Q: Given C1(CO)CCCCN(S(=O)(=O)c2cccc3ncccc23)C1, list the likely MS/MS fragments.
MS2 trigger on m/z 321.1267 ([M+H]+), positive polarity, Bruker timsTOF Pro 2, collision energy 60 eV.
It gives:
strong [above 30% of base peak] | 129.0578
medium [5-30%] | 128.0499, 103.0542, 102.0471
weak [below 5%] | 146.0605, 77.0392
